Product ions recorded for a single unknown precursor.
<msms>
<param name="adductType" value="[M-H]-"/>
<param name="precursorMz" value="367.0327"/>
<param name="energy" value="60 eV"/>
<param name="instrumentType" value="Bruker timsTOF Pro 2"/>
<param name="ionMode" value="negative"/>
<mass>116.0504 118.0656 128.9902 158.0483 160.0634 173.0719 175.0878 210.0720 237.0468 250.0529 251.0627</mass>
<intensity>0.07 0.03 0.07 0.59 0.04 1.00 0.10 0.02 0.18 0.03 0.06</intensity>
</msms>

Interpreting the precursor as [M-H]- gives M = 367.0327 + 1.0073, i.e. 368.0400 Da.
Accurate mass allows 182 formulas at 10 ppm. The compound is C16H14ClFN2O3S (+0.6 ppm, 10 rings plus double bonds).
The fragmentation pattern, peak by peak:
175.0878 C10H11N2O-, loss of C6H2ClFO2S
173.0719 C10H9N2O-, loss of C6H4ClFO2S
160.0634 C9H8N2O-, loss of C7H5ClFO2S
158.0483 C9H6N2O-, loss of C7H7ClFO2S
116.0504 C8H6N-, loss of C8H7ClFNO3S
Structural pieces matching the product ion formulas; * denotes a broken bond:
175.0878 *Nc1cccc2c1CCN(C)C2=O
173.0719 *Nc1cccc2c1CCN(C)C2=O
160.0634 *Nc1cccc2c1CCN(*)C2=O
158.0483 *Nc1cccc2c1CCN(*)C2=O
Verdict: CN1CCc2c(NS(=O)(=O)c3cc(F)ccc3Cl)cccc2C1=O (formula C16H14ClFN2O3S).
